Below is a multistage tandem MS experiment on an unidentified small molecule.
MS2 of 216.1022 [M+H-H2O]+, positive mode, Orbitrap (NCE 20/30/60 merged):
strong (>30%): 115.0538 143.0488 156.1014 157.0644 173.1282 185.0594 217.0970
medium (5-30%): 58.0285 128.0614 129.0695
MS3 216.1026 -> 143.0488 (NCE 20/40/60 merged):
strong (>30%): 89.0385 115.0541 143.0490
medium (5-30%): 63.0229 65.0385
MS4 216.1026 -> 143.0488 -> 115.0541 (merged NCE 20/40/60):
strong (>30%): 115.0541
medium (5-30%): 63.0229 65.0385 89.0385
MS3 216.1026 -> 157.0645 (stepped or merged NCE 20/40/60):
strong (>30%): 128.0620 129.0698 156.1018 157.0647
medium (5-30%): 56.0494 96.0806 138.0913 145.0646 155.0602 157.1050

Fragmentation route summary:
C13H14NO2+ -(C3H7NO)-> C10H7O+ -(CO)-> C9H7+
C13H14NO2+ -(C2H5NO)-> C11H9O+
FORMULA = C13H15NO3
SMILES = CN1C(=O)CCC(C(=O)O)C1c1ccccc1
NAME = 1-methyl-6-oxo-2-phenylpiperidine-3-carboxylic acid
